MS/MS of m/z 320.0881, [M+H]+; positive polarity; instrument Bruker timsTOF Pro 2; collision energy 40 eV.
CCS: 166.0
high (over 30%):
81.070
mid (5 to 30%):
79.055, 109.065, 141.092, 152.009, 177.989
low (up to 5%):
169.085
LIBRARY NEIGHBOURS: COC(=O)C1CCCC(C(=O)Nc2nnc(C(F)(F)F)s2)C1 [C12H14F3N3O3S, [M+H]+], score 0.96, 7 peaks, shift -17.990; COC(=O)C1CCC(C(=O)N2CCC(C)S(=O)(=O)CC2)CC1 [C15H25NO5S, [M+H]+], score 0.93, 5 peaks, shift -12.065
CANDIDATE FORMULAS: C12H15F2N3O3S (+1.9 ppm), C8H14FN9S2 (+3.3 ppm), C10H12F3N7S (-5.9 ppm), C20H14FNS (-7.1 ppm), C13H16F2NO4P (+7.3 ppm); 66 CHNOPSFCl formulas within 10 ppm
FORMULA: C12H15F2N3O3S
FRAGMENTS: 177.989 C4H2F2N3OS+, 141.092 C8H13O2+, 109.065 C7H9O+, 81.070 C6H9+, 79.055 C6H7+
GROUPS: ester; amide; methoxy
SMILES: s1c(NC(=O)C2CCCC(C(=O)OC)C2)nnc1C(F)F
NAME: methyl 3-{[5-(difluoromethyl)-1,3,4-thiadiazol-2-yl]carbamoyl}cyclohexane-1-carboxylate
